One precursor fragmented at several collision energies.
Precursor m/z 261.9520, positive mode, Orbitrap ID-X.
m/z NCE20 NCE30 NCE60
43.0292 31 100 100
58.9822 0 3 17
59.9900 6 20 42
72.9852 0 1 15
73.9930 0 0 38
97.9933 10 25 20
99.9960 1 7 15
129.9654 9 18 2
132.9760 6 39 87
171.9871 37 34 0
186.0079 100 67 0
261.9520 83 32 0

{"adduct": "[M+H]+", "formula": "C5H3N5O2S3", "smiles": "s1c(N)nnc1Sc1ncc([N+](=O)[O-])s1"}
